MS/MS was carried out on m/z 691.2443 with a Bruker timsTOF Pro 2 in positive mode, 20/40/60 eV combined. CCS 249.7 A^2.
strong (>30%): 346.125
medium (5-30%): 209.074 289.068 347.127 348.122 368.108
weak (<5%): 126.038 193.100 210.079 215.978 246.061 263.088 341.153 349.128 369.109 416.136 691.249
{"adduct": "[2M+H]+", "formula": "C14H23N3O3S2", "groups": "sulfonamide, urea, thiophene", "smiles": "O=C(NCCc1ccc(S(=O)(=O)N(CC)CC)s1)NC1CC1"}
